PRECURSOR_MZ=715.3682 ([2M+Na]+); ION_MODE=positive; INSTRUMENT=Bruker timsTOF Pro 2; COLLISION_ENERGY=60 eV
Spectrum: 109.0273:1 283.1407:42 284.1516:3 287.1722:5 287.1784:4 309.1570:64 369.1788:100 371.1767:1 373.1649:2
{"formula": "C19H26N2O4", "groups": "carboxylic acid; amide; tertiary amine; benzene ring; piperazine", "smiles": "CC(CC(=O)O)N1CCN(C(=O)c2cccc3c2OCC3(C)C)CC1"}
